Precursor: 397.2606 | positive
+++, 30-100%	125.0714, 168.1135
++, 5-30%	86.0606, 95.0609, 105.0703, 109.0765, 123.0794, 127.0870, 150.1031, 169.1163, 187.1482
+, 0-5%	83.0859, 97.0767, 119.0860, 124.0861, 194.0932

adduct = [M+H]+
candidate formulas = C23H32N4O2 (+2.0 ppm), C18H32F4N4O (+5.3 ppm), C18H30F2N8 (-7.1 ppm), C23H37FO2S (+8.8 ppm); 43 CHNOPSFCl formulas within 10 ppm
formula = C23H32N4O2
smiles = Cn1cc(C2CN(C(=O)NCCc3ccc(C4CCCCC4)cc3)CCO2)cn1
instrument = Bruker timsTOF Pro 2
collision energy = 40 eV
ccs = 194.8
